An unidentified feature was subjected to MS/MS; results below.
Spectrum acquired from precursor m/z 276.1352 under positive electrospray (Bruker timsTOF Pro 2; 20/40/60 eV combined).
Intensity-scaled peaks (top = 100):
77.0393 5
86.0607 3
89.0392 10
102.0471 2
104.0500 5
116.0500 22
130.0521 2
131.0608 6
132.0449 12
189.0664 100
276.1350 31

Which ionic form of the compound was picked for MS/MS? [M+H]+
Neutral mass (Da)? 275.1270
Precursor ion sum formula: C14H18N3O3+
Major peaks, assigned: 189.0664 C10H9N2O2+, 116.0500 C8H6N+, 89.0392 C7H5+
Any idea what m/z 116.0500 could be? C8H6N+
What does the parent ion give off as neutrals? C4H9NO (morpholine) to 189.0664
Anything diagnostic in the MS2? 77.0393 = phenyl
Formula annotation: C14H17N3O3
Count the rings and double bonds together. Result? 8
Notes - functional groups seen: alcohol, tertiary amine, benzene ring, morpholine
Enter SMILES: OCc1nc(-c2cccc(CN3CCOCC3)c2)no1
